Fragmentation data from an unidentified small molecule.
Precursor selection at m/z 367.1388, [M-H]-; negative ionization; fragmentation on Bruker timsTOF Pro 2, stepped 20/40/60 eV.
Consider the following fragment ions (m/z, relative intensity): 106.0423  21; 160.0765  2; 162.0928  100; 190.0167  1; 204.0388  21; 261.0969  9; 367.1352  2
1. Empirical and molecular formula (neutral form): C17H19F3N4O2
2. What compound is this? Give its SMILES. CC1CN(C(=O)NCc2cn(C)nc2C(F)(F)F)Cc2ccccc2O1
